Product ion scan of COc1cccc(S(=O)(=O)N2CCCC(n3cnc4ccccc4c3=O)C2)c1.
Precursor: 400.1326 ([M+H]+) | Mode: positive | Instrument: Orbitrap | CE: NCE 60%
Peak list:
[125.060, 999];
[171.011, 239] C7H7O3S+;
[107.049, 222] C7H7O+;
[135.055, 213];
[95.049, 190] C6H7O+;
[92.025, 70] C6H4O+;
[105.045, 67];
[147.055, 52] C8H7N2O+
